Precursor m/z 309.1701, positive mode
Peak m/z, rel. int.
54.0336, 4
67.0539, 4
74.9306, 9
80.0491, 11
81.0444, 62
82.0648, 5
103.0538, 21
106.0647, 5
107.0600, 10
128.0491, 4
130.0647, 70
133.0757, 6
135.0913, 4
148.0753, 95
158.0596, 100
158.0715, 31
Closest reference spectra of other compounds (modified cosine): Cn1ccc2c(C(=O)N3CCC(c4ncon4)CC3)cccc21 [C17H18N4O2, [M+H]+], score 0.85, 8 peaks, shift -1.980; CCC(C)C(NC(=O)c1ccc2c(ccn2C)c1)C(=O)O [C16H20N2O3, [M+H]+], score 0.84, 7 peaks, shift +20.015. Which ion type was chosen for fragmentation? [M+H]+. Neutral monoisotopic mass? 308.1637. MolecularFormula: C18H20N4O. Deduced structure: Cn1ccc2c(C(=O)N3CCCC(c4cn[nH]c4)C3)cccc21. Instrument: Orbitrap ID-X. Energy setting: 60% (normalized).
